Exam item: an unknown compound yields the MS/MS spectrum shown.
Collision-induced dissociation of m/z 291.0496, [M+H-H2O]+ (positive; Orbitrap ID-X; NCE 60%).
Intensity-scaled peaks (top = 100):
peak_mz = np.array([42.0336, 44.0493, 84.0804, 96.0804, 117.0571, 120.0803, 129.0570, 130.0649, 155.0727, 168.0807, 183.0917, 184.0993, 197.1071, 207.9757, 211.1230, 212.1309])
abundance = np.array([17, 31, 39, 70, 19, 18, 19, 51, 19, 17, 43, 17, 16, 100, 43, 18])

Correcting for [M+H-H2O]+, the parent compound comes out at 291.0496 + 17.0033 = 308.0529 Da.
The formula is C14H17BrN2O (+1.5 ppm, RDBE 7).
Going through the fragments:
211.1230 C14H15N2+, loss of hydrogen bromide (BrH)
207.9757 C9H7BrN+, loss of C5H9N
183.0917 C12H11N2+, loss of C2H5Br
155.0727 C11H9N+, loss of C3H7BrN
130.0649 C9H8N+, loss of C5H8BrN; indolylmethyl (quinolinium)
129.0570 C9H7N+, loss of C5H9BrN
96.0804 C6H10N+, loss of C8H6BrN
84.0804 C5H10N+, loss of C9H6BrN
44.0493 C2H6N+, loss of C12H10BrN
Rough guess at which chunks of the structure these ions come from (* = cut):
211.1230 *c1ccc2[nH]cc(C(*)C3CCCN3C)c2c1
207.9757 *C(*)c1c[nH]c2ccc(Br)cc12
96.0804 *C(*)C1CCCN1C
84.0804 *C1CCCN1C
Everything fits CN1CCCC1C(O)c1c[nH]c2ccc(Br)cc12, a C14H17BrN2O molecule.
